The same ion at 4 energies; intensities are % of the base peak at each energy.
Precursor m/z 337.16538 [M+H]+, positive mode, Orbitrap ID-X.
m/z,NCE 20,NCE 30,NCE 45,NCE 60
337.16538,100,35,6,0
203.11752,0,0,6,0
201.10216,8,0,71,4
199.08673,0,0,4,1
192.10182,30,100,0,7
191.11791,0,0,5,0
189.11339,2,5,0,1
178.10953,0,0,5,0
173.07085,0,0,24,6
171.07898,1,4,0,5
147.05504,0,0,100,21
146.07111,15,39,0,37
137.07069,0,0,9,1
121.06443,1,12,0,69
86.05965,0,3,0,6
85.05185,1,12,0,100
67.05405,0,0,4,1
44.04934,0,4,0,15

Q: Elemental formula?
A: C19H20N4O2
Q: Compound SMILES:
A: Cc1ccccc1OCC(=O)NCCn1ccc(-c2ccccn2)n1
